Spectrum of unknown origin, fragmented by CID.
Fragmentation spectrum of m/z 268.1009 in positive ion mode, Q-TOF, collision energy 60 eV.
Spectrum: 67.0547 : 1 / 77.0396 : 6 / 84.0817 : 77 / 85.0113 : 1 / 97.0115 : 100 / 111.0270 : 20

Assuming [M+H]+, what neutral mass results? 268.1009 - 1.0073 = 267.0936 Da.
Mass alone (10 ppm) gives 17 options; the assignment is C13H17NO3S, error +2.7 ppm, RDBE 6.
What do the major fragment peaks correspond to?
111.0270 C6H7S+, loss of C7H11NO3
97.0115 C5H5S+, loss of C8H13NO3
84.0817 C5H10N+, loss of C8H8O3S; tetrahydropyridinium (piperidine type)
77.0396 C6H5+, loss of C7H13NO3S
Which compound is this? (2R)-1-[3-(thiophen-3-yl)propanoyl]piperidine-2-carboxylic acid, C13H17NO3S, SMILES O=C(O)C1CCCCN1C(=O)CCc1ccsc1.
